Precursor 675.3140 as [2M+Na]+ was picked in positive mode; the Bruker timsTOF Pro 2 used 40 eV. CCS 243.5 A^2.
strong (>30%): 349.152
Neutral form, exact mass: 326.1630. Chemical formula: C19H22N2O3. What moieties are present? carboxylic acid, amide, benzene ring, indole, pyrrolidine. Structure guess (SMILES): O=C(O)C1C2CCCC2CN1C(=O)CCc1ccc2[nH]ccc2c1.
